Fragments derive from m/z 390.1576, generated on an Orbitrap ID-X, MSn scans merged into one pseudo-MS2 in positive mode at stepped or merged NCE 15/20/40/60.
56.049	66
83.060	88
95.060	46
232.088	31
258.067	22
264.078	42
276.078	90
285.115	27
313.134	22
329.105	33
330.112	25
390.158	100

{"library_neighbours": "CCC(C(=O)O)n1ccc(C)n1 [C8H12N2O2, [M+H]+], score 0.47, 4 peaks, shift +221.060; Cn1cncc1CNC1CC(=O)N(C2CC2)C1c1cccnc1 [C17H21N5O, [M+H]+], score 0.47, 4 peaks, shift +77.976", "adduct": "[M+H]+", "candidate_formulas": "C18H20FN5O4 (+1.0 ppm), C16H22F3N5OS (+1.6 ppm), C14H25ClN7O2P (+1.9 ppm), C13H30Cl2N5O2P (-2.8 ppm), C13H21ClFN9O2 (+3.2 ppm); 52 CHNOPSFCl formulas within 5 ppm", "formula": "C18H20FN5O4", "rdbe": "11", "class": "Organoheterocyclic compounds > Diazanaphthalenes > Naphthyridines", "name": "Gemifloxacin", "smiles": "CON=C1CN(c2nc3c(cc2F)c(=O)c(C(=O)O)cn3C2CC2)CC1CN"}
